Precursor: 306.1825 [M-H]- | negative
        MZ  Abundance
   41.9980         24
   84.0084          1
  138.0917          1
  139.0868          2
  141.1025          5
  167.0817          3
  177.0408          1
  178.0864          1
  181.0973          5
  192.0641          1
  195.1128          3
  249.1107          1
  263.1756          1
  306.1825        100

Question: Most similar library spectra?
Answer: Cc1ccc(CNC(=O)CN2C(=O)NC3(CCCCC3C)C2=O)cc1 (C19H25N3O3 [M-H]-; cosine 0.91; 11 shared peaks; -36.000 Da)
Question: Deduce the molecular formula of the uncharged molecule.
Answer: C16H25N3O3
Question: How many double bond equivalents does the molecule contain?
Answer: 6
Question: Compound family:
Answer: Amino acids, peptides, and analogues
Question: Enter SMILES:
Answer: CC1CCCCC12NC(=O)N(CC(=O)NC1CCCC1)C2=O
Question: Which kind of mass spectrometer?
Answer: Orbitrap ID-X
Question: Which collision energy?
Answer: stepped or merged NCE 20/60
